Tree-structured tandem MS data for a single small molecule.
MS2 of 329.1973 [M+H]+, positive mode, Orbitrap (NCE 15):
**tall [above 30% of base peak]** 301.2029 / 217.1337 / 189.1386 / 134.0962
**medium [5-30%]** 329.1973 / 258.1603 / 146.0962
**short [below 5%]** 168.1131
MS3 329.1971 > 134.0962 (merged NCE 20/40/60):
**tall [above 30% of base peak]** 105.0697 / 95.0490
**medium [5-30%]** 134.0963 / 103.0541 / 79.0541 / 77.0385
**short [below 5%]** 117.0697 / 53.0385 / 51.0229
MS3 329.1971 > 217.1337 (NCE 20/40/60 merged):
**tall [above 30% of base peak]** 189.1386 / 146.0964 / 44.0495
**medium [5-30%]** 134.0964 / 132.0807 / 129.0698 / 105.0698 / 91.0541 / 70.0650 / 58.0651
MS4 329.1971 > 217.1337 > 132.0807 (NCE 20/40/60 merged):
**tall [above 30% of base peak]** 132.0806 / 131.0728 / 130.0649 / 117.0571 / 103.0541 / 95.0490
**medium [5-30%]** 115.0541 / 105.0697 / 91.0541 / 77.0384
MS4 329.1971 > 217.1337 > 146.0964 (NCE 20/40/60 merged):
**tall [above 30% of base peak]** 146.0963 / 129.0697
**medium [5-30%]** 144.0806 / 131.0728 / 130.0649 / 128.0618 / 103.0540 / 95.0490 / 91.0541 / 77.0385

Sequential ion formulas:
C18H25N4O2+ -(C9H13N3O2)-> C9H12N+
C18H25N4O2+ -(C5H8N2O)-> C13H17N2O+ -(C4H7NO)-> C9H10N+
C18H25N4O2+ -(C5H8N2O)-> C13H17N2O+ -(C3H5NO)-> C10H12N+
Which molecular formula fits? C18H24N4O2. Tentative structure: CC(C)c1noc(CN2CCCNC(=O)C2Cc2ccccc2)n1.
